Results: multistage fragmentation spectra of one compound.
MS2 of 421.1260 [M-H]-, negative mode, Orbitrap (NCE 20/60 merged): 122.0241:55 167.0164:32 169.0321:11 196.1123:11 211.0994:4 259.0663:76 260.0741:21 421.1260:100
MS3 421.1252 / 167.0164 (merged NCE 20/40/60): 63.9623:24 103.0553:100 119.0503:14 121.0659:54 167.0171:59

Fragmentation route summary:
C20H25N2O4S2-, minus C12H18N2O2S gives C8H7O2S-
Q: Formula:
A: C20H26N2O4S2
Q: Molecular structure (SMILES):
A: Cc1ccc(C)c(S(=O)(=O)Nc2ccc(S(=O)(=O)NC3CCCCC3)cc2)c1
